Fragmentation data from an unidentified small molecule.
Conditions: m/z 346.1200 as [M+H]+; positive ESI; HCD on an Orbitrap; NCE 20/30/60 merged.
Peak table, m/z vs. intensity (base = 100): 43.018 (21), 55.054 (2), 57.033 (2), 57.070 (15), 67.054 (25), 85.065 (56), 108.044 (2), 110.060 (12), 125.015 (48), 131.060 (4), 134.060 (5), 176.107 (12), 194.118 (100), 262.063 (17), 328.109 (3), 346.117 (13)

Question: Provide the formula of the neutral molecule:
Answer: C19H20ClNO3
Question: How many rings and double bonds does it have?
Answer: 10
Question: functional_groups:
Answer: amide; benzene ring; aryl chloride
Question: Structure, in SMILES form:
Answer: O=C(Cc1ccc(Cl)cc1)Nc1ccccc1OCC1CCCO1
